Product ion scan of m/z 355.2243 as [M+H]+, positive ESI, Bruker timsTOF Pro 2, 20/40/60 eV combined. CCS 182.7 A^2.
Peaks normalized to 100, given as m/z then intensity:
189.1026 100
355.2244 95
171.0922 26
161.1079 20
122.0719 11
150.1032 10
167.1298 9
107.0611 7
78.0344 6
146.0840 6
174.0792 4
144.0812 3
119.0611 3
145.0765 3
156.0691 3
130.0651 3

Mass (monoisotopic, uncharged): 354.2168
Precursor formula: C19H27N6O+
Label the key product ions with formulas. 189.1026 C11H13N2O+, 171.0922 C11H11N2+, 167.1298 C8H15N4+, 161.1079 C10H13N2+, 150.1032 C8H12N3+, 122.0719 C6H8N3+, 107.0611 C6H7N2+, 78.0344 C5H4N+
Propose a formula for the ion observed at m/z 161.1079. C10H13N2+
Which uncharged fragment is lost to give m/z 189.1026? C8H14N4
Elemental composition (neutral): C19H26N6O
double_bond_equivalents: 10
Notes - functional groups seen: amide; aniline nitrogen; pyridine; pyrrolidine
Structural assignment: CC1CN(c2ccccn2)CC1C(=O)NCc1nnc(C2CCC2)n1C
